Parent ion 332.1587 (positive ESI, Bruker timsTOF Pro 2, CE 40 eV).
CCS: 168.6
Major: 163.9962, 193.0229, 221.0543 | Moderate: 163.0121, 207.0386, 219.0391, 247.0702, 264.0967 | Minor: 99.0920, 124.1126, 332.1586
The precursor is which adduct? [M+H]+
Deduce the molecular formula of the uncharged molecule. C15H20F3N3O2
Functional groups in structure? amide, tertiary amine, trifluoromethyl
Inferred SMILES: O=C(c1ncoc1C(F)(F)F)N1CCCN(C2CCCC2)CC1
Common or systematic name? 1-cyclopentyl-4-[5-(trifluoromethyl)-1,3-oxazole-4-carbonyl]-1,4-diazepane
